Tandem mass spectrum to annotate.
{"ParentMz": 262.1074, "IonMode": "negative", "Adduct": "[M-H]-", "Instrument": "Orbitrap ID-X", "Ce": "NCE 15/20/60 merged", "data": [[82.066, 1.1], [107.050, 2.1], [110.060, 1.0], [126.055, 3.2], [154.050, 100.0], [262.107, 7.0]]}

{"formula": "C14H17NO4", "name": "(S)-1-N-Cbz-Pipecolinic acid", "smiles": "O=C(O)C1CCCCN1C(=O)OCc1ccccc1"}
